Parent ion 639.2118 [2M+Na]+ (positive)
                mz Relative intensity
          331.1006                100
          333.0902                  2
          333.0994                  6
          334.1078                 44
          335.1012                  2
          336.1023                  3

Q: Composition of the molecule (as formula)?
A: C14H17FN4OS
Q: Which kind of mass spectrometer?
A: Bruker timsTOF Pro 2
Q: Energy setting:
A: 40 eV
Q: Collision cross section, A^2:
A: 237.0
